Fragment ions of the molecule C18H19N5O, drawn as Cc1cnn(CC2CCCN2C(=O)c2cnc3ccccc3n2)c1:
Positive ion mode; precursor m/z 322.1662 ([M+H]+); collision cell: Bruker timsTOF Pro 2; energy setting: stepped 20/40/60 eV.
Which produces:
- strong (above 30% of base peak): 129.045 [C8H5N2+]; 240.114 [C14H14N3O+]
- medium (5-30%): 102.034 [C7H4N+]; 322.167 [C18H20N5O+]
- weak (below 5%): 157.040 [C9H5N2O+]; 212.118 [C13H14N3+]; 143.061
Ion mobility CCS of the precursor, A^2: 179.7
